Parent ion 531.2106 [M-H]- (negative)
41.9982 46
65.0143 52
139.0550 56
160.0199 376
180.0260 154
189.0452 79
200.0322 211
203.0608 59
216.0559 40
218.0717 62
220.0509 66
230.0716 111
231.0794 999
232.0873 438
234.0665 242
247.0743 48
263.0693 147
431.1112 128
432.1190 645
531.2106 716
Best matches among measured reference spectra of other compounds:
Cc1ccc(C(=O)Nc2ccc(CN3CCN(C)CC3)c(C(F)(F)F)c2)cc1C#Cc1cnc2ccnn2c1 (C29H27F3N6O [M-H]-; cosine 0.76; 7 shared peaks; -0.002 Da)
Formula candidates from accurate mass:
C28H31F3N2O5 (-1.2 ppm), C26H30F6N2O3 (+3.4 ppm), C29H27F3N6O (-3.7 ppm); 206 CHNOPSFCl formulas within 5 ppm
Q: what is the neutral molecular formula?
C29H27F3N6O
Structure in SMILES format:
Cc1ccc(C(=O)Nc2ccc(CN3CCN(C)CC3)c(C(F)(F)F)c2)cc1C#Cc1cnc2[nH]ncc2c1
Which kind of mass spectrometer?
Orbitrap ID-X, MSn scans merged into one pseudo-MS2
Collision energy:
stepped or merged NCE 20/40/45/60
